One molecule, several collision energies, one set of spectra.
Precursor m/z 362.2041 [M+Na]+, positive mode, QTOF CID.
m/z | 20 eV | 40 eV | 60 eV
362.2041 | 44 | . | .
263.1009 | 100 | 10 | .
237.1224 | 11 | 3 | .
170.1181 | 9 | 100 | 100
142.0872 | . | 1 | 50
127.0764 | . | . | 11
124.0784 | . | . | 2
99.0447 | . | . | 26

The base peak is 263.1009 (C11H16N2NaO4+) when the collision energy is low and 170.1181 (C9H16NO2+) when it is high.
{"fragments": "263.1009 C11H16N2NaO4+; 237.1224 C12H17N2O3+; 170.1181 C9H16NO2+; 142.0872 C7H12NO2+; 127.0764 C7H11O2+; 99.0447 C5H7O2+", "formula": "C17H29N3O4", "smiles": "C1CCCC(NC(=O)NC(=O)CN2CCCC(C(=O)OCC)C2)C1"}
